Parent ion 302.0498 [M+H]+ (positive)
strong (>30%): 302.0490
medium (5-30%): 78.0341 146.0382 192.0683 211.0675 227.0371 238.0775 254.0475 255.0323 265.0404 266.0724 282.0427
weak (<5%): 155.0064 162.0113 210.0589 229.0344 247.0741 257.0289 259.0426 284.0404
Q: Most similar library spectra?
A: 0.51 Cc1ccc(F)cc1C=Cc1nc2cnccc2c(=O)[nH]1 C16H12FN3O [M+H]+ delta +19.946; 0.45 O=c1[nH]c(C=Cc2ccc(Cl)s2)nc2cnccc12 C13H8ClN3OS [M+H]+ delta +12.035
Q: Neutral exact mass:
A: 301.0418
Q: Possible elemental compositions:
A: C10H6F3N5O3 (+0.8 ppm), C12H12FNO5S (+1.7 ppm), C15H9ClFN3O (+2.3 ppm), C11H11NO9 (-2.8 ppm), C12H7N5O5 (-7.3 ppm); 53 CHNOPSFCl formulas within 10 ppm
Q: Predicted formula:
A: C15H9ClFN3O
Q: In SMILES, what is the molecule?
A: O=c1[nH]c(C=Cc2c(F)cccc2Cl)nc2cnccc12
Q: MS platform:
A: Bruker timsTOF Pro 2
Q: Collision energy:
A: stepped 20/40/60 eV
Q: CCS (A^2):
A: 170.8
